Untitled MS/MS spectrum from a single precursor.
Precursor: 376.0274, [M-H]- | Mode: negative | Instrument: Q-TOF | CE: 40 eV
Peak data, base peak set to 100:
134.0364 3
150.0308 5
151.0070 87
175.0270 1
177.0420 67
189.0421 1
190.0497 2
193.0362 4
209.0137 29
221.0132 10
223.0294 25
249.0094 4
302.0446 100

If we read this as [M-H]-, the neutral should be 376.0274 + 1.0073 = 377.0347 Da.
Mass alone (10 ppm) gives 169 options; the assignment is C15H12ClN5O3S, error -0.7 ppm, RDBE 12.
Fragment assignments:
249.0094 C9H5N4O3S-, loss of C6H6ClN
223.0294 C8H7N4O2S-, loss of C7H4ClNO
221.0132 C8H5N4O2S-, loss of C7H6ClNO
209.0137 C7H5N4O2S-, loss of C8H6ClNO
177.0420 C7H5N4O2-, loss of C8H6ClNOS
Each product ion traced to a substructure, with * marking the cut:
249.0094 *C(=O)CSc1nc2nc(O)c(C)nc2c(=O)[nH]1
223.0294 *CSc1nc2nc(O)c(C)nc2c(=O)[nH]1
221.0132 *CSc1nc2nc(O)c(C)nc2c(=O)[nH]1
209.0137 *Sc1nc2nc(O)c(C)nc2c(=O)[nH]1
Compound: Cc1nc2c(=O)[nH]c(SCC(=O)Nc3ccc(Cl)cc3)nc2nc1O; Formula: C15H12ClN5O3S
